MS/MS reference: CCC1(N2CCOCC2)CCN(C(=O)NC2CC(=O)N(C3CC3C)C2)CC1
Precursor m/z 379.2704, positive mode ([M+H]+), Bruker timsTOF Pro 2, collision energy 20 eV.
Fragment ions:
88.076|11 C4H10NO+
100.076|3 C5H10NO+
110.097|3 C7H12N+
138.092|40 C8H12NO+
155.118|25 C8H15N2O+
209.165|3 C12H21N2O+
292.202|100 C16H26N3O2+
379.271|45 C20H35N4O3+
CCS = 184.1
